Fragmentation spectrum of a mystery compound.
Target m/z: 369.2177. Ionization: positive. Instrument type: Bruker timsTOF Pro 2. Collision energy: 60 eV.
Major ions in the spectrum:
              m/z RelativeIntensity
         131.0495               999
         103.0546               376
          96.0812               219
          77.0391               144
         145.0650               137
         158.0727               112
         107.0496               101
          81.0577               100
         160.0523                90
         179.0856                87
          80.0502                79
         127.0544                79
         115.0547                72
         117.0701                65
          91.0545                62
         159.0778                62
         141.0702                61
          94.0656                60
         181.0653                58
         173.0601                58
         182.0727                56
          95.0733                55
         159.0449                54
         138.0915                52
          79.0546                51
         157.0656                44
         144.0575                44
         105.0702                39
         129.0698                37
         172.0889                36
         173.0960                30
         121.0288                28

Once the [M+H]+ adduct is accounted for, M = 369.2177 - 1.0073 = 368.2104 Da.
Within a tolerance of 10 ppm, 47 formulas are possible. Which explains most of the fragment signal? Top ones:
C22H28N2O3 +1.2 ppm, 98%
C16H29N6O2P +4.0 ppm, 94%
C15H25FN8O2 +5.4 ppm, 94%
Selected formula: C22H28N2O3 (error +1.2 ppm, RDBE 10).
What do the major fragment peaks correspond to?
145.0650 C10H9O+, loss of C12H20N2O2
131.0495 C9H7O+, loss of C13H22N2O2
103.0546 C8H7+, loss of C14H22N2O3
96.0812 C6H10N+, loss of C16H19NO3
77.0391 C6H5+, loss of C16H24N2O3; phenyl
Which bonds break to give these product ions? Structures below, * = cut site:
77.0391 *c1ccccc1*
This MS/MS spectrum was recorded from Cc1noc(C)c1C(C)CNC(=O)C1CC12CC(C)(C)Oc1ccccc12, which has the formula C22H28N2O3.
